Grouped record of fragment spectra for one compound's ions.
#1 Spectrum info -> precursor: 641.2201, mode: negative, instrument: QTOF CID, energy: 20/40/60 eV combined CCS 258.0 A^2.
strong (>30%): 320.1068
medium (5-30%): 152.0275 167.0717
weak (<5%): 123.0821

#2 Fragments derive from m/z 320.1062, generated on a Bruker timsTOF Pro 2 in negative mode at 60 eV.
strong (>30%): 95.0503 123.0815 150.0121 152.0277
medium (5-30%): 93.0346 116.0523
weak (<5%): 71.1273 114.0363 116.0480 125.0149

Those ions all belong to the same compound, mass 321.1137 from 641.2201 as [2M-H]-, 321.1135 from 320.1062 as [M-H]-.
{"formula": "C17H20ClNO3", "fragments": "from the [2M-H]- precursor, 320.1068 C17H19ClNO3-, 167.0717 C9H11O3-, 152.0275 C8H7ClN-, 123.0821 C8H11O-", "smiles": "O=C(O)C1CCC(CC(=O)N2CCc3cc(Cl)ccc32)CC1", "name": "4-[2-(5-chloro-2,3-dihydro-1H-indol-1-yl)-2-oxoethyl]cyclohexane-1-carboxylic acid"}
